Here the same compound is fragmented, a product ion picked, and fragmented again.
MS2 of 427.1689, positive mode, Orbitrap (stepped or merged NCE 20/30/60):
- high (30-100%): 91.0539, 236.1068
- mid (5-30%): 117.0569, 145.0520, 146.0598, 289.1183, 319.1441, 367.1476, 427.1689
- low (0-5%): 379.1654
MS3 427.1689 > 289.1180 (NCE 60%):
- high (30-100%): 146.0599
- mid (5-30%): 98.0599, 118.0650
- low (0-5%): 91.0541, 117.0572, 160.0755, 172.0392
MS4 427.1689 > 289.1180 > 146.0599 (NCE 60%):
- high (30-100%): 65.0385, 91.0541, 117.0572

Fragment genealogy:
C23H27N2O4S+ -(C8H10S)-> C15H17N2O4+ -(C6H9NO3)-> C9H8NO+
- Identify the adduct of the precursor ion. [M+H]+
- Anyone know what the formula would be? C23H26N2O4S
- Putative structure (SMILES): COC(=O)C(CCSC)NC(=O)Cn1ccc2cc(OCc3ccccc3)ccc21
